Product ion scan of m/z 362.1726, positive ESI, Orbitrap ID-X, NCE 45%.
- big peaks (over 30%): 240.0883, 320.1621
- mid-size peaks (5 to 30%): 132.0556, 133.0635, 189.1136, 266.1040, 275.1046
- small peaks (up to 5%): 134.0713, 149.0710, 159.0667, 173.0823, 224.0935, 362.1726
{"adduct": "[M+H]+", "formula": "C19H19N7O", "name": "1-(1H-1,3-BENZODIAZOL-2-YL)-4-(1-ETHYL-1H-PYRAZOL-4-YL)-3-METHYL-1H,4H,5H,6H,7H-PYRAZOLO[3,4-B]PYRIDIN-6-ONE", "smiles": "C1C(=O)Nc2c(c(C)nn2-c2nc3ccccc3[nH]2)C1c1cnn(CC)c1"}
